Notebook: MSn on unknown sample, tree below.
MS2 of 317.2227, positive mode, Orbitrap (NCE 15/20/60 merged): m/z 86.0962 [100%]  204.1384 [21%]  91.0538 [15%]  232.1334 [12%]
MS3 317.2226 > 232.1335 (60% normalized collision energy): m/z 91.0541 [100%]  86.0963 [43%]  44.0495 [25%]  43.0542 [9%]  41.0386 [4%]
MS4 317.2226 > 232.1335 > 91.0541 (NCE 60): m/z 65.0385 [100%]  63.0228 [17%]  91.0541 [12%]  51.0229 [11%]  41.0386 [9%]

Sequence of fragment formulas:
C19H29N2O2+ -(C5H11N)-> C14H18NO2+ -(C7H11NO2)-> C7H7+
ADDUCT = [M+H]+
FORMULA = C19H28N2O2
SMILES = CC(C)CC(NC(=O)Cc1ccccc1)C(=O)N1CCCCC1
